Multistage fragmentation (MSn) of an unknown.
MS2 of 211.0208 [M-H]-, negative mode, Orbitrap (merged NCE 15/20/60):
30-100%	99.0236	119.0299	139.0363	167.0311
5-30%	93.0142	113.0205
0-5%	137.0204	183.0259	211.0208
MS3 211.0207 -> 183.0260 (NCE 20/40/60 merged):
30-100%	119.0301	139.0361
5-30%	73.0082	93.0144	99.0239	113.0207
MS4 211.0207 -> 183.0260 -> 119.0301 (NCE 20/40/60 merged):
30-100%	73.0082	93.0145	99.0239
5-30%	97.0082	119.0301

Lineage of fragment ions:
C10H5F2O3- -(CO)-> C9H5F2O2- -(CHFO2)-> C8H4F-
What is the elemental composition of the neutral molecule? C10H6F2O3. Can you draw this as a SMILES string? Cc1c(C(=O)O)oc2c(F)cc(F)cc12.
